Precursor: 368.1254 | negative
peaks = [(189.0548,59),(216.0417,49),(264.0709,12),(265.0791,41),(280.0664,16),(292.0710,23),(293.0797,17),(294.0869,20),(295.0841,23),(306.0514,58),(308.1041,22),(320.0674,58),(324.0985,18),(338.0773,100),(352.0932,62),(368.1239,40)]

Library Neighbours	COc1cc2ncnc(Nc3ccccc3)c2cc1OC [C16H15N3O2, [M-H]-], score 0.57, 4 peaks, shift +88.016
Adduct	[M-H]-
Formula	C19H19N3O5
Fragments	352.0932 C18H14N3O5-, 338.0773 C17H12N3O5-, 320.0674 C17H10N3O4-
Groups	ester; amide; methoxy; benzene ring; pyrazole
Smiles	COC(=O)c1n[nH]c2ccc(NC(=O)c3cc(OC)c(C)c(OC)c3)cc12
Instrument	Bruker timsTOF Pro 2
Collision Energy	40 eV
Ccs	189.4
